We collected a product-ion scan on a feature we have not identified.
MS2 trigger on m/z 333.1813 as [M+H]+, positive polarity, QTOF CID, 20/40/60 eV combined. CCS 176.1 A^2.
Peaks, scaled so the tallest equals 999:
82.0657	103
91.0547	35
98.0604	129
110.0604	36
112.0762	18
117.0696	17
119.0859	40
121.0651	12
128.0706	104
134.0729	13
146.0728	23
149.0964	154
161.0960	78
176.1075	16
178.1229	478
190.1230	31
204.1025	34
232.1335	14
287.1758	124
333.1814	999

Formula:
C18H24N2O4
Which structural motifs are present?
carboxylic acid; amide; methoxy; secondary amine; benzene ring; piperidine
Name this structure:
5-(6-methoxy-2,3,4,5-tetrahydro-1H-3-benzazepine-3-carbonyl)piperidine-2-carboxylic acid
Proposed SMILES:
c1cc2c(c(OC)c1)CCN(C(=O)C1CCC(C(=O)O)NC1)CC2
